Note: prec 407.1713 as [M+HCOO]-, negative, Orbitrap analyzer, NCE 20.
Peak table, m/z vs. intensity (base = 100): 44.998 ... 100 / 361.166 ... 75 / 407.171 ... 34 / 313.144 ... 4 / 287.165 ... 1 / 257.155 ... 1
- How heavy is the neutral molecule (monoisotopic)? 362.1729
- Which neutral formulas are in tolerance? C20H26O6 (+0.4 ppm), C16H23ClN8 (-0.9 ppm), C21H30OS2 (-2.0 ppm), C19H21F3N4 (+3.5 ppm); 34 CHNOPSFCl formulas within 5 ppm
- Write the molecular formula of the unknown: C20H26O6
- Name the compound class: Prenol lipids
- Can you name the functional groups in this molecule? lactone, ketone, alcohol
- Proposed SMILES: O1CC23C(CCC(C)(C)C2C1O)OC(=O)C12CC(CC(O)C13)C(=C)C2=O
- Which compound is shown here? Nodosin
